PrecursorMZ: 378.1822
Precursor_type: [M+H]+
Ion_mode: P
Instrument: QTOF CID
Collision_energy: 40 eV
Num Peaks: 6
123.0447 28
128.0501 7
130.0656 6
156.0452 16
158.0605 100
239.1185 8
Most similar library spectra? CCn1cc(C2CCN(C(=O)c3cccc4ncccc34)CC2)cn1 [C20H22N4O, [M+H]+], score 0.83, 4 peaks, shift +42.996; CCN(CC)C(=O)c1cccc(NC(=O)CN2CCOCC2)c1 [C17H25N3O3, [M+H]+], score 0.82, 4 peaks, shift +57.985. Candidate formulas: C20H28NO4P (-1.8 ppm), C22H23N3O3 (+2.6 ppm), C15H31F3NO2PS (-4.2 ppm), C12H29FN3O7P (+5.9 ppm); 70 CHNOPSFCl formulas within 10 ppm. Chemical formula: C22H23N3O3. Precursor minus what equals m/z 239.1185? C7H9NO2. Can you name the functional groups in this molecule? amide; benzene ring; pyridine; piperidine; furan. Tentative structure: Cc1cc(C(=O)NC2CCN(C(=O)c3cccc4ncccc34)CC2)c(C)o1.
